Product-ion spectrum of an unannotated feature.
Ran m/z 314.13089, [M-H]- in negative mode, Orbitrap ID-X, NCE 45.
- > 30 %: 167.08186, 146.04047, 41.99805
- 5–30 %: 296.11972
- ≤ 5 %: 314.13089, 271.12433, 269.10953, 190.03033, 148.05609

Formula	C17H18FN3O2
Smiles	NC(=O)C1(NC(=O)c2cnc3ccc(F)cc3c2)CCCCC1
